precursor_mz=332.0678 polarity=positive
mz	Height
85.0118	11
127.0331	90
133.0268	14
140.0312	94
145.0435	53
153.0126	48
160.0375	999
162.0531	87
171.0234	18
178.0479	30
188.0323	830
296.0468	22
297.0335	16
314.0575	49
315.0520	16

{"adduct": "[M+H]+", "candidate_formulas": "C12H15Cl2N5O2 (+0.7 ppm), C13H12F3N3O2S (+0.9 ppm), C11H6FN9O3 (+8.3 ppm); 83 CHNOPSFCl formulas within 10 ppm", "formula": "C13H12F3N3O2S", "groups": "amide; alcohol; pyridine; thiazole; trifluoromethyl", "smiles": "Cc1ncc(C(F)(F)F)cc1C(=O)Nc1nc(CCO)cs1", "instrument": "Bruker timsTOF Pro 2", "collision_energy": "40 eV", "ccs": "173.8"}
